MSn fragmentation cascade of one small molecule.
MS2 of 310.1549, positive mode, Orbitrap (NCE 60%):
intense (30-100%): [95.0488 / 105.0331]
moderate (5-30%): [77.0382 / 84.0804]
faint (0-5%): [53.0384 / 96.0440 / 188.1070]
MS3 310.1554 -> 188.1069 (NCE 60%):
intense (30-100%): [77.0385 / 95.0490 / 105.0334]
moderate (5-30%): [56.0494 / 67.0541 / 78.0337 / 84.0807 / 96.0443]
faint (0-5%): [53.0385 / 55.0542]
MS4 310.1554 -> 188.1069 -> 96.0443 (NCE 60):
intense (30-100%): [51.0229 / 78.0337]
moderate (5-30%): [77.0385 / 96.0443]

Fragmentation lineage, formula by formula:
C18H20N3O2+ -(C6H6N2O)-> C12H14NO+ -(C7H8)-> C5H6NO+
Q: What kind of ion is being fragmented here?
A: [M+H]+
Q: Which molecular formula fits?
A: C18H19N3O2
Q: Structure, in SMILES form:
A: O=C(NC1CCCN(C(=O)c2ccccc2)C1)c1ccccn1
